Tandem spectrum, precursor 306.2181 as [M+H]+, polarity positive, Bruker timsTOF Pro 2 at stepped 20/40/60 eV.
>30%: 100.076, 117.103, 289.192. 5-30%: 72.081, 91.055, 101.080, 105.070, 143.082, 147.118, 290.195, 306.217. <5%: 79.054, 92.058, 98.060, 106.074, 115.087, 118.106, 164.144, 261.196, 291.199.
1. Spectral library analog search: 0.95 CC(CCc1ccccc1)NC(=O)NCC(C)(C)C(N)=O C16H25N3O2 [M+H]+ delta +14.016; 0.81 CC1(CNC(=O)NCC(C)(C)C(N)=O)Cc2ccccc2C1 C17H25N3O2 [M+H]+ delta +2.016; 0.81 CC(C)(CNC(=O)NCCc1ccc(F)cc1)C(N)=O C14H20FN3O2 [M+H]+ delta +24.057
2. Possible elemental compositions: C17H27N3O2 (+1.6 ppm), C15H32NO3P (-3.8 ppm), C16H32ClNO2 (-4.4 ppm); 9 CHNOPSFCl formulas within 10 ppm
3. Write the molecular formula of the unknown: C17H27N3O2
4. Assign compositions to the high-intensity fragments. 289.192 C17H25N2O2+, 117.103 C5H13N2O+, 100.076 C5H10NO+
5. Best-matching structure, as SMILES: CC(C)(c1ccccc1)C(C)NC(=O)NCC(C)(C)C(N)=O
6. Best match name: 2,2-dimethyl-3-{[(3-methyl-3-phenylbutan-2-yl)carbamoyl]amino}propanamide
